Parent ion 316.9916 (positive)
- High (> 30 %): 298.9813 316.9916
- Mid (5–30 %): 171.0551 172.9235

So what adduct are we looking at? [M+H]+
Which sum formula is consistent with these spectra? C14H9BrN2O2
What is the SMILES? O=C(Nc1cccc2cccnc12)c1ccc(Br)o1
Instrument: Orbitrap ID-X
Which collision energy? NCE 20
